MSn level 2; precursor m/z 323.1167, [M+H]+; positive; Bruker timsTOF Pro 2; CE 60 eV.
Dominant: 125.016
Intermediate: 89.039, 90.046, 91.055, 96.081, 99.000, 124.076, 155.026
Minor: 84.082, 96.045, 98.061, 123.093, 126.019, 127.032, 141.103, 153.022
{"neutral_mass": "322.1084", "candidate_formulas": "C16H19ClN2O3 (+3.1 ppm), C9H21F3N4OS2 (-4.5 ppm), C15H16F2N4S (+9.5 ppm); 60 CHNOPSFCl formulas within 10 ppm", "formula": "C16H19ClN2O3", "fragments": "155.026 C8H8ClO+, 141.103 C7H13N2O+, 125.016 C7H6Cl+, 124.076 C7H10NO+, 99.000 C5H4Cl+, 96.081 C6H10N+, 91.055 C7H7+, 89.039 C7H5+", "groups": "amide, lactam, methoxy, benzene ring, piperidine, aryl chloride", "smiles": "COc1ccc(Cl)cc1CC(=O)N1CCCC2C(=O)NCC21"}
